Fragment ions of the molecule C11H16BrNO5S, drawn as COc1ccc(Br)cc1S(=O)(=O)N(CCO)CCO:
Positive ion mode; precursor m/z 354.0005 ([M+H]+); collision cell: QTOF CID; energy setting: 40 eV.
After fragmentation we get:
70.0651 349 <C4H8N+>; 77.0377 296 <C6H5+>; 78.0466 916 <C6H6+>; 88.0756 527 <C4H10NO+>; 94.0416 288; 154.9494 999 <C6H4Br+>; 156.9650 377 <C6H6Br+>
CCS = 162.6
